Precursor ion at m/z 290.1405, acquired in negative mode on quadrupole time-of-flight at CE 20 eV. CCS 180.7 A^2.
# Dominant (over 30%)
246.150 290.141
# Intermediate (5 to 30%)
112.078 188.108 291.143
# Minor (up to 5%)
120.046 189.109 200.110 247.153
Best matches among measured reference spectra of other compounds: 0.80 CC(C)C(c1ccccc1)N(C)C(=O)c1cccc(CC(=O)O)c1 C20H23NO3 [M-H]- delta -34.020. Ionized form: [M-H]-. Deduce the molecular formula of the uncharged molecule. C16H21NO4. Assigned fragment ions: 246.150 C15H20NO2-; 188.108 C12H14NO-; 112.078 C6H10NO-. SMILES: CCOCC1CCCN(C(=O)c2ccc(C(=O)O)cc2)C1.
